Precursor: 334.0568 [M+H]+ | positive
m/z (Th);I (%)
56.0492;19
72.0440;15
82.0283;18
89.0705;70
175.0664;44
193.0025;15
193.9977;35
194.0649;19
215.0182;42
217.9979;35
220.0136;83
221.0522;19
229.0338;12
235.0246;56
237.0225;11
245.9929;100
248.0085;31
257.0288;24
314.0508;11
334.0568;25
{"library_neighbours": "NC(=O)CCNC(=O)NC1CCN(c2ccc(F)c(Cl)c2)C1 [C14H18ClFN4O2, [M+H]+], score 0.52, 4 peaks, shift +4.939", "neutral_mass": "333.0492", "formula": "C13H11ClF3N3O2", "fragments": "314.0508 C13H11ClF2N3O2+, 193.9977 C7H4ClF3N+", "smiles": "Cn1c(Nc2ccc(Cl)c(C(F)(F)F)c2)cc(=O)n(C)c1=O", "instrument": "Orbitrap ID-X", "collision_energy": "NCE 60"}
